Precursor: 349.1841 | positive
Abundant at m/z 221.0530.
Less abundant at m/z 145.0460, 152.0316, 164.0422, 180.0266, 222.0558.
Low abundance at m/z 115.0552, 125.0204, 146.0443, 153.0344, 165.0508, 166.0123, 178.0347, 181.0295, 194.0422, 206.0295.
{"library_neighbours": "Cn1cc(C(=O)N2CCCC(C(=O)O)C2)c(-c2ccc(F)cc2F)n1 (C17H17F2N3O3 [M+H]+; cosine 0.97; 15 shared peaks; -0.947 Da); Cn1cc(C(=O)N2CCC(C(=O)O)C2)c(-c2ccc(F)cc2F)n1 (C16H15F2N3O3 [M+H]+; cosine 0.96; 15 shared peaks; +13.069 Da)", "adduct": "[M+H]+", "formula": "C18H22F2N4O", "fragments": "221.0530 C11H7F2N2O+", "smiles": "CN(C)C1CCN(C(=O)c2cn(C)nc2-c2ccc(F)cc2F)CC1", "instrument": "Bruker timsTOF Pro 2", "collision_energy": "60 eV", "ccs": "178.0"}
